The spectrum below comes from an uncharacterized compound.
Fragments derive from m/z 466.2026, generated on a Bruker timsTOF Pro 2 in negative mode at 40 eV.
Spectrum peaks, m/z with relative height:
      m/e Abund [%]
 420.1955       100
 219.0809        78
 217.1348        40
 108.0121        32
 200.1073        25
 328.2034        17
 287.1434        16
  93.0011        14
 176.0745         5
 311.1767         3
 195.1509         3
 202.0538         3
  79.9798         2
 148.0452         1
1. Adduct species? [M+HCOO]-
2. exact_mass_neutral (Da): 421.2035
3. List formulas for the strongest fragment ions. 420.1955 C21H30N3O4S-, 328.2034 C19H26N3O2-, 219.0809 C8H15N2O3S-, 217.1348 C13H17N2O-, 108.0121 C2H6NO2S-
4. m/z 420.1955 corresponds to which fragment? C21H30N3O4S-
5. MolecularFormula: C21H31N3O4S
6. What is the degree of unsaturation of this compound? 8
7. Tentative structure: CCS(=O)(=O)N1CCC(C(=O)N2CCC(C(=O)NCc3ccccc3)CC2)CC1
